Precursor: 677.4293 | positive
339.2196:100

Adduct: [2M+H]+
Formula: C20H26N4O
Precursor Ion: C40H53N8O2+
Fragments: 339.2196 C20H27N4O+
Instrument: Bruker timsTOF Pro 2
Collision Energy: 20 eV
Ccs: 285.8
